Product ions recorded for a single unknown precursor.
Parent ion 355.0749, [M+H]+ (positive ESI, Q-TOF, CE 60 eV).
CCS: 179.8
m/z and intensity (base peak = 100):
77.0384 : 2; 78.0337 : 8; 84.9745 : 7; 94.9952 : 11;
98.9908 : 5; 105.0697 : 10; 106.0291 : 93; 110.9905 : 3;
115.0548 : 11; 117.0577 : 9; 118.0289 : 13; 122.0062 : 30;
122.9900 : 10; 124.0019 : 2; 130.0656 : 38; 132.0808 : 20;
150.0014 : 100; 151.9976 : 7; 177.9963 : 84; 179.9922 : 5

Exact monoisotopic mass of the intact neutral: 354.0674
Give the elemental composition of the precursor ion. C18H15N2O4S+
Label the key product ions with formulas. 177.9963 C8H4NO2S+, 150.0014 C7H4NOS+, 132.0808 C9H10N+, 130.0656 C9H8N+, 122.0062 C6H4NS+
Assignment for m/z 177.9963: C8H4NO2S+
Candidate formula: C18H14N2O4S
Detected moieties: carboxylic acid, amide, benzene ring, furan, thiazole
Give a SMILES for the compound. O=C(O)C1Cc2ccccc2CN1C(=O)c1csc(-c2ccoc2)n1
Assigned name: 2-[2-(furan-3-yl)-1,3-thiazole-4-carbonyl]-1,2,3,4-tetrahydroisoquinoline-3-carboxylic acid
